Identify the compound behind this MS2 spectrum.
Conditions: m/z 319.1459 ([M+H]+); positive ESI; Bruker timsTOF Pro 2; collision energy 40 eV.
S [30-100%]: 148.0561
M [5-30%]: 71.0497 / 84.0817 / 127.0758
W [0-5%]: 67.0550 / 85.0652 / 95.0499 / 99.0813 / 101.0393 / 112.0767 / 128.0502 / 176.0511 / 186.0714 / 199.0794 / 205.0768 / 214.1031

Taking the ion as [M+H]+, the neutral mass is 319.1459 - 1.0073 = 318.1386 Da.
Of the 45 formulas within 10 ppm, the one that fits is C17H19FN2O3 (+2.1 ppm, RDBE 9).
Annotated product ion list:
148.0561 C9H7FN+, loss of C8H13NO3
127.0758 C7H11O2+, loss of C10H9FN2O
84.0817 C5H10N+, loss of C12H10FNO3
71.0497 C4H7O+, loss of C13H13FN2O2
For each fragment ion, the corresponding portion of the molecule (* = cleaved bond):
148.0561 *Cc1c[nH]c2cc(F)ccc12
127.0758 *C(C)(C(=O)OC)C1CC1
84.0817 *NC(*)(C)C1CC1
Everything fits COC(=O)C(C)(NC(=O)Cc1c[nH]c2cc(F)ccc12)C1CC1, a C17H19FN2O3 molecule.
